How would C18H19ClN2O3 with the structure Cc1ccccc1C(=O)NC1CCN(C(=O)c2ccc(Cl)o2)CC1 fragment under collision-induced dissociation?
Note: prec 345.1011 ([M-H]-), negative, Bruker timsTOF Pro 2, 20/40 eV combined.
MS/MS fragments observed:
m/e height label
91.056 6 C7H7-
92.998 2 C5HO2-
217.135 37 C13H17N2O-
309.125 100 C18H17N2O3-
345.099 22 C18H18ClN2O3-
CCS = 189.0
